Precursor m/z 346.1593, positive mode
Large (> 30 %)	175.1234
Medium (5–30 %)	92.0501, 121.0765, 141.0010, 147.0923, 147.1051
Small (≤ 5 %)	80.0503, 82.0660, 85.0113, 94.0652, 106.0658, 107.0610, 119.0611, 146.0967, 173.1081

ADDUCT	[M+H]+
FORMULA	C18H23N3O2S
FRAGMENTS	175.1234 C11H15N2+; 147.1051 C10H13N+; 147.0923 C9H11N2+; 121.0765 C7H9N2+; 92.0501 C6H6N+
SMILES	c1cnccc1CN1CCC(N(C)C(=O)c2ccc(SC)o2)CC1
INSTRUMENT	Bruker timsTOF Pro 2
COLLISION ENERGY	40 eV
CCS	185.8
